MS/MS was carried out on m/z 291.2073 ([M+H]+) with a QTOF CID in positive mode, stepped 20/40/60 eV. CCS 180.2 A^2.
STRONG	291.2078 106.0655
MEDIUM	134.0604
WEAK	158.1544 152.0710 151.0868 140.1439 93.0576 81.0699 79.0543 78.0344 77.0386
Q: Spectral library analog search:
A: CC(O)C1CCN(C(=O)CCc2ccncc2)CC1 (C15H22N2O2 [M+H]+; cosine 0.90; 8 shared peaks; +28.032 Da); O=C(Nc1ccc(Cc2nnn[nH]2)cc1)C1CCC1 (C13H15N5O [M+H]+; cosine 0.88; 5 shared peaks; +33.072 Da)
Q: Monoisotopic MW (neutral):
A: 290.1994
Q: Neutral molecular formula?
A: C17H26N2O2
Q: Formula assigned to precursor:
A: C17H27N2O2+
Q: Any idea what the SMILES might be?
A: O=C(CCc1ccncc1)NC(CO)CC1CCCCC1
